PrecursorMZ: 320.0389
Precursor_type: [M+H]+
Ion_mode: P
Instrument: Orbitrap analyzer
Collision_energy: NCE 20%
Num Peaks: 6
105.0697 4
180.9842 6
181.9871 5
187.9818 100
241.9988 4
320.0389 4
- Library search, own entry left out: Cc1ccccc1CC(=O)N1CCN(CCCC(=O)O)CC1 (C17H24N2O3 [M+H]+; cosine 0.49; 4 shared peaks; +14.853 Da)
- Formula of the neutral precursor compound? C14H14BrN3O
- Assigned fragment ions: 187.9818 C5H7BrN3+; 105.0697 C8H9+
- What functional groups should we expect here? amide, benzene ring, pyrazole, aryl bromide
- Proposed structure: Cc1ccccc1CC(=O)N1CCn2ncc(Br)c21
